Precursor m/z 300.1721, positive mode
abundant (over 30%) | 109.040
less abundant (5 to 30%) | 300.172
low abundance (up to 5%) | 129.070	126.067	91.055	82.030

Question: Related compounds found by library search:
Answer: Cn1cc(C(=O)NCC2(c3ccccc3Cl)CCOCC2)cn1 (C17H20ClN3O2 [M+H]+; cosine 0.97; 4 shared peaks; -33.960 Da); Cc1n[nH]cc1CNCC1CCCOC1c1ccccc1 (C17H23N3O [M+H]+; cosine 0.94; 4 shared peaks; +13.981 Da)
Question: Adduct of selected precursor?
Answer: [M+H]+
Question: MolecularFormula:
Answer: C17H21N3O2
Question: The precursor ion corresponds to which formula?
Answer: C17H22N3O2+
Question: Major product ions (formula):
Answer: 109.040 C5H5N2O+
Question: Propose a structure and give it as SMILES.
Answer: Cn1cc(C(=O)NCC2(c3ccccc3)CCOCC2)cn1
Question: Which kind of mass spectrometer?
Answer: Bruker timsTOF Pro 2
Question: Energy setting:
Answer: stepped 20/40/60 eV
